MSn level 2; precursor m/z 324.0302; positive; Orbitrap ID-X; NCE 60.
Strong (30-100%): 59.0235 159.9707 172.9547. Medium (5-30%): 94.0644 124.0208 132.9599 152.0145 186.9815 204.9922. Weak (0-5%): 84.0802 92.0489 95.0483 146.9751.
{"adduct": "[M+H]+", "neutral_mass": "323.0228", "fragments": "204.9922 C7H7Cl2N2O+; 172.9547 C7H3Cl2O+; 92.0489 C6H6N+; 59.0235 CH3N2O+", "formula": "C14H11Cl2N3O2", "groups": "amide, urea, benzene ring, aryl chloride", "smiles": "O=C(NNC(=O)c1ccc(Cl)cc1Cl)Nc1ccccc1"}
